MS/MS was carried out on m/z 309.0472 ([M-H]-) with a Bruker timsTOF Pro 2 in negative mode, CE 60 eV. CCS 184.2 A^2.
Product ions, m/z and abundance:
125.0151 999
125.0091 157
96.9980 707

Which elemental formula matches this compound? C14H15ClN2O2S. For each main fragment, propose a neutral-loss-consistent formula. 96.9980 C4H3NS-. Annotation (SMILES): Cc1ncc(CN(C)Cc2c(Cl)cccc2C(=O)O)s1.
